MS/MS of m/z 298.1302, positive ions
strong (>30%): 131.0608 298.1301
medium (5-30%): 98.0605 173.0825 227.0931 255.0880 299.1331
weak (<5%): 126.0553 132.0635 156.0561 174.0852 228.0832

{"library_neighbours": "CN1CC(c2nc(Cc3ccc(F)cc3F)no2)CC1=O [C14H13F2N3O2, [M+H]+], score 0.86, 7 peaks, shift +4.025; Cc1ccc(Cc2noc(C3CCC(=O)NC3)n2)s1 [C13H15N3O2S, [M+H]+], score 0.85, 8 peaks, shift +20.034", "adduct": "[M+H]+", "candidate_formulas": "C15H15N5O2 (+1.2 ppm), C11H20FNO7 (+1.8 ppm), C9H21Cl2N7 (-2.1 ppm), C12H19ClF3N3 (+3.2 ppm), C10H16ClN9 (+4.1 ppm); 25 CHNOPSFCl formulas within 10 ppm", "formula": "C15H15N5O2", "precursor_ion": "C15H16N5O2+", "fragments": "255.0880 C13H11N4O2+; 227.0931 C12H11N4O+; 173.0825 C9H9N4+; 131.0608 C8H7N2+; 98.0605 C5H8NO+", "smiles": "CN1CC(c2nc(Cc3c[nH]c4ncccc34)no2)CC1=O", "instrument": "Bruker timsTOF Pro 2", "collision_energy": "20 eV", "ccs": "167.5"}
